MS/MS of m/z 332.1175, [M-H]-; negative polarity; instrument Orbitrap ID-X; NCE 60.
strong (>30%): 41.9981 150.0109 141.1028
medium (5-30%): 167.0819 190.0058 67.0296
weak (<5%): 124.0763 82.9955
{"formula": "C17H20ClN3O2", "rdbe": "9", "smiles": "NC(=O)C1(NC(=O)Cn2ccc3ccc(Cl)cc32)CCCCC1", "name": "1-[2-(6-chloro-1H-indol-1-yl)acetamido]cyclohexane-1-carboxamide"}
